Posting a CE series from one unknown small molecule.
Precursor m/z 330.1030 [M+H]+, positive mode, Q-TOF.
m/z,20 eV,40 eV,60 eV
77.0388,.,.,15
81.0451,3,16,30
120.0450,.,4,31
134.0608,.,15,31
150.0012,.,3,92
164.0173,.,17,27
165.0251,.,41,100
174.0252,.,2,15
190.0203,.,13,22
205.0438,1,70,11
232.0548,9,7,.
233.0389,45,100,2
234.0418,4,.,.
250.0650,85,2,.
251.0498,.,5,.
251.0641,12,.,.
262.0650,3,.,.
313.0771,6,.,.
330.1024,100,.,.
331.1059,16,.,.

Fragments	250.0650 C11H12N3O2S+, 233.0389 C11H9N2O2S+, 205.0438 C10H9N2OS+, 174.0252 C9H6N2S+, 120.0450 C7H6NO+, 81.0451 C4H5N2+, 77.0388 C6H5+
Formula	C15H15N5O2S
Smiles	COc1ccc(Nc2nc(C(=O)NCc3ncc[nH]3)cs2)cc1
